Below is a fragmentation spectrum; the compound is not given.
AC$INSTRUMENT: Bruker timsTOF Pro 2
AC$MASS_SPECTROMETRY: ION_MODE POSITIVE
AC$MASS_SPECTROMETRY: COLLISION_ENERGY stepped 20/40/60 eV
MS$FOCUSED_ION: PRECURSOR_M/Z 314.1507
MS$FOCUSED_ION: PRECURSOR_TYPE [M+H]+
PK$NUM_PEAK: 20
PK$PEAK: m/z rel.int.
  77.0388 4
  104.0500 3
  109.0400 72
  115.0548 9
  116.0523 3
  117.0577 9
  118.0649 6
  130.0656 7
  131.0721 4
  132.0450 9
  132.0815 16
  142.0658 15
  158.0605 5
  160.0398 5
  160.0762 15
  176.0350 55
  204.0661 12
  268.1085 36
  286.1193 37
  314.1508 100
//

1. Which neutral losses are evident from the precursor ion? C2H4 (ethylene) to 286.1193; C2H6O (ethanol) to 268.1085
2. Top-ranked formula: C17H19N3O3
3. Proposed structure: c1(C(=O)N2CCCc3cc(C(=O)OCC)ccc32)ccnn1C
